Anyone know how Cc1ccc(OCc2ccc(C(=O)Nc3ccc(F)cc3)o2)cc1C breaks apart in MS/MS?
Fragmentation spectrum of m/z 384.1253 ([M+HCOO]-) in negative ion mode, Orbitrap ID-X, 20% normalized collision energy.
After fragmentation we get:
44.998; 6%
61.988; 53%
201.090; 2%
217.053; 61%
338.119; 100% "C20H17FNO3-"
